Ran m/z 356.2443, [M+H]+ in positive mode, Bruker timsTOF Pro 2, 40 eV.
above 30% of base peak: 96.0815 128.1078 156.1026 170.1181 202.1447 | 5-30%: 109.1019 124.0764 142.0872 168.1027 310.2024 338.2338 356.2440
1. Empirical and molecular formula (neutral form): C19H33NO5
2. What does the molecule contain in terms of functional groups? ester; amide; methoxy; piperidine
3. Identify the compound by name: ethyl 4-(methoxymethyl)-1-(2-propyloxane-4-carbonyl)piperidine-4-carboxylate
4. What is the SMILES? CCCC1CC(C(=O)N2CCC(COC)(C(=O)OCC)CC2)CCO1
